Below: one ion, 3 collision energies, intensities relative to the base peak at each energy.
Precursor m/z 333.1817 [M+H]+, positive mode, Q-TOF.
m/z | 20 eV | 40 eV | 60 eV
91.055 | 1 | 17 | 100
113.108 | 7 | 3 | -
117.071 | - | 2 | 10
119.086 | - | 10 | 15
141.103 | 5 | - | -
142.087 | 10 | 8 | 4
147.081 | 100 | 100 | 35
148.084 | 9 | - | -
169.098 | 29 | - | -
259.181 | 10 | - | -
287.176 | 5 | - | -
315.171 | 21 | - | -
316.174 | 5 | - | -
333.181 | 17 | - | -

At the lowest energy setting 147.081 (C10H11O+) is the base peak; at the highest, 91.055 (C7H7+) is.
FRAGMENTS: 315.171 C18H23N2O3+, 169.098 C8H13N2O2+, 147.081 C10H11O+, 119.086 C9H11+, 91.055 C7H7+
FORMULA: C18H24N2O4
SMILES: CCCc1ccc(C(=O)NC2CCCCN(CC(=O)O)C2=O)cc1
